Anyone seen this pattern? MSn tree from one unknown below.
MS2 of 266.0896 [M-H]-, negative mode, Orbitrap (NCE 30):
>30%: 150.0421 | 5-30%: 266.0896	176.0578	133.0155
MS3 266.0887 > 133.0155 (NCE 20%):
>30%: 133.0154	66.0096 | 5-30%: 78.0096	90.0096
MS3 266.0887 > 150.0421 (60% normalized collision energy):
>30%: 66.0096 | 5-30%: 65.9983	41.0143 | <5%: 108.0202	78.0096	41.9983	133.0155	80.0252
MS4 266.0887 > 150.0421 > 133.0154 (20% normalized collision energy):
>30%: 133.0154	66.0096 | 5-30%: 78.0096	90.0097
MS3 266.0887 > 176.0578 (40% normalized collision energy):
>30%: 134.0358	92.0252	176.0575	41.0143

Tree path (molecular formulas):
C10H12N5O4- -(C5H11NO3)-> C5HN4O-
C10H12N5O4- -(C5H8O3)-> C5H4N5O- -(H3N)-> C5HN4O-
C10H12N5O4- -(C3H6O3)-> C7H6N5O-
1. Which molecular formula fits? C10H13N5O4
2. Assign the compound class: Nucleosides, nucleotides, and analogues > Purine nucleosides > Purine 2-deoxyribonucleosides
3. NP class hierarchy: Carbohydrates; Nucleosides
4. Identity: Deoxyguanosine
5. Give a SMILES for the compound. Nc1nc(=O)c2ncn(C3CC(O)C(CO)O3)c2[nH]1
6. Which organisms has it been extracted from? Homo sapiens, Ctenodiscus crispatus
